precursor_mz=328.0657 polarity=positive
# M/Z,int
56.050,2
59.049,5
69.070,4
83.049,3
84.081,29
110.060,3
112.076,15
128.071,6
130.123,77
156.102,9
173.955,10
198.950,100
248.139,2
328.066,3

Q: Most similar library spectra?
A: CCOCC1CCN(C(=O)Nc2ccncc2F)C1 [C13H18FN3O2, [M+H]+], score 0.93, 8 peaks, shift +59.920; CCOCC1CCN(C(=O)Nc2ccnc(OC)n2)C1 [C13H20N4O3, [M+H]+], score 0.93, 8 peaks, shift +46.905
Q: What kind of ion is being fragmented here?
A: [M+H]+
Q: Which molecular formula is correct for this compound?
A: C13H18BrN3O2
Q: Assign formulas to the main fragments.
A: 198.950 C6H4BrN2O+; 156.102 C8H14NO2+; 130.123 C7H16NO+; 128.071 C6H10NO2+; 112.076 C6H10NO+; 84.081 C5H10N+; 69.070 C5H9+; 59.049 C3H7O+
Q: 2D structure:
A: CCOCC1CCN(C(=O)Nc2ccncc2Br)C1
Q: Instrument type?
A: Orbitrap ID-X
Q: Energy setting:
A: 30% (normalized)
